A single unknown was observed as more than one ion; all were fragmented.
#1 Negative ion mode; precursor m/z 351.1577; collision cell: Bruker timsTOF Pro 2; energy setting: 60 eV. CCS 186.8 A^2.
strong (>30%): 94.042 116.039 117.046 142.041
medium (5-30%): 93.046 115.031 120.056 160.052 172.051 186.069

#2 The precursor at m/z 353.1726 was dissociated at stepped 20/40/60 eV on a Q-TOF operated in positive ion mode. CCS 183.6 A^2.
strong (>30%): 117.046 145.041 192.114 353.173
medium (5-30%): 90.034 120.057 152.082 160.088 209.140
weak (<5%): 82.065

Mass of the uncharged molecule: 352.1650 from 351.1577 as [M-H]-, 352.1653 from 353.1726 as [M+H]+.
- Determine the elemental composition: C18H20N6O2
- For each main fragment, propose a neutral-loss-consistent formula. from the [M-H]- precursor, 142.041 C8H4N3-, 117.046 C7H5N2-, 116.039 C7H4N2-, 115.031 C7H3N2-, 94.042 C4H4N3-
- Putative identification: N-{[(2R,4R)-4-methoxy-1-(pyrimidin-4-yl)pyrrolidin-2-yl]methyl}-1H-1,3-benzodiazole-4-carboxamide
- Connectivity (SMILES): C(=O)(NCC1CC(OC)CN1c1ccncn1)c1cccc2[nH]cnc12
